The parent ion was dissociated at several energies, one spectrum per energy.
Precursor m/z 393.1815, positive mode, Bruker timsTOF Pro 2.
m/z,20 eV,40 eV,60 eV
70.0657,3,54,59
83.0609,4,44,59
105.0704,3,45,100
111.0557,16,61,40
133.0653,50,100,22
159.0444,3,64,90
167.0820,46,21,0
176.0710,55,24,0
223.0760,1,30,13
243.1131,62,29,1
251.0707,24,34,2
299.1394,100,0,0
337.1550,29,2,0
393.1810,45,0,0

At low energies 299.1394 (C17H19N2O3+) dominates the spectrum; 105.0704 (C8H9+) does so at high energies.
Adduct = [M+H]+
Formula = C23H24N2O4
Smiles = CCC(=O)N1CCC(NC(=O)c2oc3ccccc3c2COc2ccccc2)C1
